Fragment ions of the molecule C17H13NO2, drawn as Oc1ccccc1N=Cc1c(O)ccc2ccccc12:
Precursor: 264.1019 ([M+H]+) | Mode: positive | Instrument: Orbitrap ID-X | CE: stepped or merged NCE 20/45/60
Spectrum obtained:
Intense, >30% | 120.044 [C7H6NO+] 264.102 [C17H14NO2+]
Moderate, 5-30% | 65.038 [C5H5+] 93.033 [C6H5O+] 108.044 111.044 129.070 [C10H9+] 157.065 170.060 [C11H8NO+] 247.076 [C17H11O2+]
Faint, <5% | 80.049 92.049 [C6H6N+] 115.054 [C9H7+] 145.065 [C10H9O+] 191.086 219.081
